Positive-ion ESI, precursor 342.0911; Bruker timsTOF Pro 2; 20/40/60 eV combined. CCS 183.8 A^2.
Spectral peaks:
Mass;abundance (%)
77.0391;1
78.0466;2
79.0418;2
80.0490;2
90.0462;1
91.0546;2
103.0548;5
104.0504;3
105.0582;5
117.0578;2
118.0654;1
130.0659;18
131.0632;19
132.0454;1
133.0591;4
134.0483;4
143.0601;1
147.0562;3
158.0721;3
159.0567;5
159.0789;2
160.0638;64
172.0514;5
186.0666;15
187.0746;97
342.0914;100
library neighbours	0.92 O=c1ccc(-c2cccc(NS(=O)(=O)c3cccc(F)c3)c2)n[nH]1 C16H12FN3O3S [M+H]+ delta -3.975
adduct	[M+H]+
candidate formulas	C17H15N3O3S (+1.2 ppm), C10H19ClF3NO6 (-4.3 ppm), C10H12FN9O2S (+5.7 ppm), C17H18ClF2NS (+6.4 ppm), C12H19ClF2N3O2P (-9.7 ppm); 83 CHNOPSFCl formulas within 10 ppm
formula	C17H15N3O3S
precursor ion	C17H16N3O3S+
fragments	186.0666 C10H8N3O+
groups	aniline nitrogen; sulfonamide; benzene ring
smiles	Cc1cccc(S(=O)(=O)Nc2cccc(-c3ccc(=O)[nH]n3)c2)c1
